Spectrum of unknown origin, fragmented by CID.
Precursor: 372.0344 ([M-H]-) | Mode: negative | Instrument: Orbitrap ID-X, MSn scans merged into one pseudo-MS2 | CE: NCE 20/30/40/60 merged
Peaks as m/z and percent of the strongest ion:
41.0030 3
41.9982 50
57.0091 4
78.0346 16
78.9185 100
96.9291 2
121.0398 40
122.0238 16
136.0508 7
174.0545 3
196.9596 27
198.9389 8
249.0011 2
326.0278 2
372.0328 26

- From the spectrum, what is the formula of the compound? C17H16BrN3O2
- Which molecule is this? 5-(4-bromophenyl)-3-ethyl-1-isonicotinoyl-4,5-dihydro-1H-pyrazol-5-ol
- Top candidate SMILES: CCC1=NN(C(=O)c2ccncc2)C(O)(c2ccc(Br)cc2)C1
